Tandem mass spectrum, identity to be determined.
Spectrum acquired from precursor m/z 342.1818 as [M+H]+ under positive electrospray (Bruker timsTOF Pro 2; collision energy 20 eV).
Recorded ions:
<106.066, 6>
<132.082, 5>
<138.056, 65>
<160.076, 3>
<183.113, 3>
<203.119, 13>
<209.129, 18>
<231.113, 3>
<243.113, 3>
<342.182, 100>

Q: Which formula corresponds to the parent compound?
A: C19H23N3O3
Q: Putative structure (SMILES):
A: CCN(C(=O)c1ncoc1C(C)C)C1CCN(c2ccccc2)C1=O
